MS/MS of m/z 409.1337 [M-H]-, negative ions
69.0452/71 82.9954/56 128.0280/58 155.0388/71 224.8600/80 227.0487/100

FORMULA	C21H22N4O3S
GROUPS	amide, ketone, methoxy, thioether, benzene ring
SMILES	CCn1c(CNC(=O)c2ccc(OC)cc2)nnc1SCC(=O)c1ccccc1
INSTRUMENT	Orbitrap ID-X
COLLISION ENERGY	NCE 60
